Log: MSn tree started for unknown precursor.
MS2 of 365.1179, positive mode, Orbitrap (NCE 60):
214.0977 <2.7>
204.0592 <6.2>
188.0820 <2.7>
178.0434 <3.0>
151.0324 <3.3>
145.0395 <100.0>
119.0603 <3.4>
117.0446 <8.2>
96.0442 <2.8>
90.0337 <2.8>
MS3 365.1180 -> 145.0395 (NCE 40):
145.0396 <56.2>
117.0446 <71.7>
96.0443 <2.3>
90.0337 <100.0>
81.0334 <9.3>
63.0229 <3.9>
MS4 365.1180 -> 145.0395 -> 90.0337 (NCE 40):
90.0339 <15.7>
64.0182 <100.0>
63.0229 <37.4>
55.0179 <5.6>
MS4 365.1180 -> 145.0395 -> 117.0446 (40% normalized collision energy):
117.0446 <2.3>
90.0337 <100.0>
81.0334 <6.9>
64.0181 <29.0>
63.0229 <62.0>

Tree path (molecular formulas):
C18H17N6OS+ -(C10H12N4S)-> C8H5N2O+ -(C2HNO)-> C6H4N+
C18H17N6OS+ -(C10H12N4S)-> C8H5N2O+ -(CO)-> C7H5N2+
1. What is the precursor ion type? [M+H]+
2. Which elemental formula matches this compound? C18H16N6OS
3. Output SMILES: O=C(c1cnc2ccccn12)N1CCN(c2ncnc3ccsc23)CC1
